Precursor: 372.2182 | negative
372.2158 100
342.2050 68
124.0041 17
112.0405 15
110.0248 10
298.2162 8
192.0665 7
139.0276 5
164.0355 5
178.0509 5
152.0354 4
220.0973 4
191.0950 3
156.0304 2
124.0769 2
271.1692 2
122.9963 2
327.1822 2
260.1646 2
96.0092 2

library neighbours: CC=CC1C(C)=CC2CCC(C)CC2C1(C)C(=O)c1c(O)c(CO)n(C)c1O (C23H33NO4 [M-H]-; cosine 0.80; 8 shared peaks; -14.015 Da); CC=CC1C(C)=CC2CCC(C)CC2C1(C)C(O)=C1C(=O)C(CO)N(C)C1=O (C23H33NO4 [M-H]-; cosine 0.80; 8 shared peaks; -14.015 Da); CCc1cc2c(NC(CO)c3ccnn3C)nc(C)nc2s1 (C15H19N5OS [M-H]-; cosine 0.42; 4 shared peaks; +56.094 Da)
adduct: [M-H]-
formula: C22H31NO4
fragments: 192.0665 C10H10NO3-, 178.0509 C9H8NO3-, 164.0355 C8H6NO3-, 152.0354 C7H6NO3-, 139.0276 C6H5NO3-, 124.0041 C5H2NO3-, 112.0405 C5H6NO2-, 110.0248 C5H4NO2-
class: Organoheterocyclic compounds > Pyrrolidines
smiles: CC=CC1C=CC2CC(C)CCC2C1(C)C(O)=C1C(=O)C(CO)N(C)C1=O
name: Equisetin
instrument: Orbitrap ID-X
collision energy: stepped or merged NCE 20/45/60
